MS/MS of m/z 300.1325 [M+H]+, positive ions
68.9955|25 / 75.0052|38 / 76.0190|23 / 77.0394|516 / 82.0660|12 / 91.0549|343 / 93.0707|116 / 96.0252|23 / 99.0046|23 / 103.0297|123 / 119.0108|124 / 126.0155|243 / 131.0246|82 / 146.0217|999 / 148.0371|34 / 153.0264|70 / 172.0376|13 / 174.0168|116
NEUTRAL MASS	299.1245
FORMULA	C14H16F3N3O
GROUPS	amide, primary amine, pyridine, pyrrolidine, trifluoromethyl
SMILES	NCC12CCC(CC1)N2C(=O)c1cnccc1C(F)(F)F
NAME	1-{7-[4-(trifluoromethyl)pyridine-3-carbonyl]-7-azabicyclo[2.2.1]heptan-1-yl}methanamine
INSTRUMENT	Bruker timsTOF Pro 2
COLLISION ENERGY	60 eV
CCS	162.6
